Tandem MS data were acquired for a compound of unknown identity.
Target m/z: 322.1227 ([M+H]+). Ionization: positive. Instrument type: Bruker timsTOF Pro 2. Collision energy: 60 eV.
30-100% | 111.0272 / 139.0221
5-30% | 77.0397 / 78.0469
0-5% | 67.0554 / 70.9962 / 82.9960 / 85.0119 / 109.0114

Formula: C15H19N3O3S
Smiles: c1(C(=O)N2CC(OC)CC2c2nnc(C)o2)cc(C)sc1C
